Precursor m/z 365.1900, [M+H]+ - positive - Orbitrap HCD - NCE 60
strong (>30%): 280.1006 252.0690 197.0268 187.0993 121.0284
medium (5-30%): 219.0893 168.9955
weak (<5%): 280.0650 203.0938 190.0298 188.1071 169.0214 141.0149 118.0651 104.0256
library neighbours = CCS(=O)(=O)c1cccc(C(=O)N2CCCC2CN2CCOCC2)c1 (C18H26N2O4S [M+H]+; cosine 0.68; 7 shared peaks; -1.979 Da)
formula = C19H28N2O3S
fragments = 280.1006 C14H18NO3S+, 252.0690 C12H14NO3S+, 197.0268 C9H9O3S+, 187.0993 C12H13NO+, 168.9955 C7H5O3S+
smiles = CCS(=O)(=O)c1ccc(C(=O)N2CCCC2CN2CCCCC2)cc1
